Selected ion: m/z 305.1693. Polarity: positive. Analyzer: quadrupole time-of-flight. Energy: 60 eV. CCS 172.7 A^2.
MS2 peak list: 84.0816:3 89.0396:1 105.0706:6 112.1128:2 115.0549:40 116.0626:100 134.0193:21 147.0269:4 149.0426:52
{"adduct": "[M+H]+", "neutral_mass": "304.1609", "precursor_ion": "C17H25N2OS+", "fragments": "149.0426 C9H9S+, 116.0626 C9H8+, 115.0549 C9H7+", "diagnostic_ions": "84.0816 = tetrahydropyridinium (piperidine type)", "formula": "C17H24N2OS", "rdbe": "7", "groups": "amide; primary amine; thioether; benzene ring; piperidine", "smiles": "c1cccc2c1SCCC2C(=O)N1CCCCC1CCN"}
